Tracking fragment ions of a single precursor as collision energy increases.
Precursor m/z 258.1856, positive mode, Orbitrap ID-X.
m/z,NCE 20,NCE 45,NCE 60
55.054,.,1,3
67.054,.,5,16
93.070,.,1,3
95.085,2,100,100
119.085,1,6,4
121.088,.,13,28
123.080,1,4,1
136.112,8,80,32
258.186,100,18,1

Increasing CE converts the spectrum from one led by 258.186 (C17H24NO+) to one led by 95.085 (C7H11+).
Ionized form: [M+H]+. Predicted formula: C17H23NO. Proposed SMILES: Cc1cc(C)c(NC(=O)C2CC3CCC2C3)c(C)c1.
